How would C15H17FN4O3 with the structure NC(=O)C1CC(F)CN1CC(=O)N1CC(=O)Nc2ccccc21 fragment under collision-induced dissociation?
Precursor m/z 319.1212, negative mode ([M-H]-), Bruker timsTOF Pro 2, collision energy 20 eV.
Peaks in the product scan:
117.047 3 <C4H6FN2O->; 145.040 3 <C8H5N2O->; 147.056 80 <C8H7N2O->; 149.036 3 <C7H5N2O2->; 151.051 5 <C7H7N2O2->;
171.057 100 <C7H8FN2O2->
CCS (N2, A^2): 184.3
